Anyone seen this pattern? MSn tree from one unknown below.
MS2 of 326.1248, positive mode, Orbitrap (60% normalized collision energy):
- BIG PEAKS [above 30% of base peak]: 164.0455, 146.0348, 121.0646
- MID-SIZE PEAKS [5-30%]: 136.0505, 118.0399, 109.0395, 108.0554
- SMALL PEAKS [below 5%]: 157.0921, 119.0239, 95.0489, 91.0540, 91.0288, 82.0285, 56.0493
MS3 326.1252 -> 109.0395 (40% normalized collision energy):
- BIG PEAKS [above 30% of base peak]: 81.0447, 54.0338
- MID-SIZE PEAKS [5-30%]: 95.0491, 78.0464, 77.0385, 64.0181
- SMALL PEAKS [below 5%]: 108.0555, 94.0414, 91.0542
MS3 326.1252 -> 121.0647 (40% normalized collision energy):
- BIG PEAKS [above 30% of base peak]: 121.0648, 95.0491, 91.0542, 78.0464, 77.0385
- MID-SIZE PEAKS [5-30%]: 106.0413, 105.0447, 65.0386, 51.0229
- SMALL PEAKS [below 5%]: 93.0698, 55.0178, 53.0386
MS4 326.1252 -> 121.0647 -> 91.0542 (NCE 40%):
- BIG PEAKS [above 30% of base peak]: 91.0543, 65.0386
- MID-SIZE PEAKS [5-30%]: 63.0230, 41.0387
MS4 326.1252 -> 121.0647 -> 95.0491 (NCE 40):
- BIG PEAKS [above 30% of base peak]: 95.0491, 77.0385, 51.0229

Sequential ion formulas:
C16H16N5O3+ -(C8H7N5O2)-> C8H9O+ -(CH2O)-> C7H7+
C16H16N5O3+ -(C8H7N5O2)-> C8H9O+ -(C2H2)-> C6H7O+
ADDUCT	[M+H]+
FORMULA	C16H15N5O3
SMILES	COc1ccc(CNC(=O)c2ccnc3c(C(N)=O)cnn23)cc1
